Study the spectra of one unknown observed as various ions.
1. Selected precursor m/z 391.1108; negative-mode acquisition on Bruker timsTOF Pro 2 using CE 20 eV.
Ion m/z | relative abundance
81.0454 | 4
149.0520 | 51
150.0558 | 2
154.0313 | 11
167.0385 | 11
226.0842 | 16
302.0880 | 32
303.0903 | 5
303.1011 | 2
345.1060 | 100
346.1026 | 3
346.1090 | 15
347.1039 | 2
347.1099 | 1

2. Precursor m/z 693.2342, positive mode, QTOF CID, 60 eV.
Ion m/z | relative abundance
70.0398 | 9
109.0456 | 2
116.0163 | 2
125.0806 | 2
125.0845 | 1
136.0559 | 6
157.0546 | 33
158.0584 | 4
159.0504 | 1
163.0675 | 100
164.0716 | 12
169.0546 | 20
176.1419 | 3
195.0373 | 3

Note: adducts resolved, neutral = 346.1126 from 391.1108 as [M+HCOO]-, 346.1135 from 693.2342 as [2M+H]+.
Which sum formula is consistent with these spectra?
C14H15FN8S
Assign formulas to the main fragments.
from the [M+HCOO]- precursor, 345.1060 C14H14FN8S-
Structure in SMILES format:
Cc1ccc(F)c(-n2nnnc2CSc2nnc(N)n2C2CC2)c1
